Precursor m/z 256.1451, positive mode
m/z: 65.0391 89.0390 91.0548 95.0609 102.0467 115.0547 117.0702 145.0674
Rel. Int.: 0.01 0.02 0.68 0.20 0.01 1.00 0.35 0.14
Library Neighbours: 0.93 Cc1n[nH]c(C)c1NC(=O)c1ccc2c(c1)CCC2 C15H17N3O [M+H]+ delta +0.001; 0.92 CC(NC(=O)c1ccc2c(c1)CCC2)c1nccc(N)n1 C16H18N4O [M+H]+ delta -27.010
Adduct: [M+H]+
Candidate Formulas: C12H18FN3O2 (-1.9 ppm), C15H17N3O (+2.6 ppm), C8H14FN9 (+8.6 ppm); 11 CHNOPSFCl formulas within 10 ppm
Formula: C15H17N3O
Fragments: 117.0702 C9H9+; 115.0547 C9H7+; 95.0609 C5H7N2+; 91.0548 C7H7+
Smiles: CC(NC(=O)c1ccc2c(c1)CCC2)c1ncc[nH]1
Instrument: Bruker timsTOF Pro 2
Collision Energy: 60 eV
Ccs: 166.7
